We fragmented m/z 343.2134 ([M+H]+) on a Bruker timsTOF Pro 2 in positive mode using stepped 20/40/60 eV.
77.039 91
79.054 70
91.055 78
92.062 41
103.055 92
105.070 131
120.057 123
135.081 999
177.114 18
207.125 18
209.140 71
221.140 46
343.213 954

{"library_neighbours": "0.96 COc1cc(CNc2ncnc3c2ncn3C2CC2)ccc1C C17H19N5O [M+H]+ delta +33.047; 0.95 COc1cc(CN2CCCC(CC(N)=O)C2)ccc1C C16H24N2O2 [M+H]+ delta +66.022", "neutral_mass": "342.2056", "candidate_formulas": "C19H26N4O2 (+1.6 ppm), C17H31N2O3P (-3.2 ppm), C14H26F4N4O (+5.4 ppm), C16H32F2O3S (+6.1 ppm); 33 CHNOPSFCl formulas within 10 ppm", "formula": "C19H26N4O2", "fragments": "209.140 C10H17N4O+; 135.081 C9H11O+; 120.057 C6H6N3+; 105.070 C8H9+; 103.055 C8H7+; 91.055 C7H7+; 79.054 C6H7+; 77.039 C6H5+", "groups": "alcohol; methoxy; benzene ring; piperidine; pyrimidine", "smiles": "COc1cc(CNc2cc(N3CCCC(CO)C3)ncn2)ccc1C", "name": "[1-(6-{[(3-methoxy-4-methylphenyl)methyl]amino}pyrimidin-4-yl)piperidin-3-yl]methanol"}
